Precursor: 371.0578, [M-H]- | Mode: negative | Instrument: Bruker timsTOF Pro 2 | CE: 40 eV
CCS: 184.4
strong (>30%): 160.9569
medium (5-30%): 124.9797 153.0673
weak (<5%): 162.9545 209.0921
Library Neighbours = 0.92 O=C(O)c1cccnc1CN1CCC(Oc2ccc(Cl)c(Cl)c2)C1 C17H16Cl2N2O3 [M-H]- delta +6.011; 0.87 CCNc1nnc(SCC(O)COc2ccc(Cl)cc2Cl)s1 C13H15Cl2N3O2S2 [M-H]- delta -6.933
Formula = C16H18Cl2N2O4
Fragments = 160.9569 C6H3Cl2O-; 153.0673 C7H9N2O2-; 124.9797 C6H2ClO-
Rdbe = 8
Smiles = CC(Oc1ccc(Cl)cc1Cl)C(=O)NC1CC(=O)N(C(C)C)C1=O
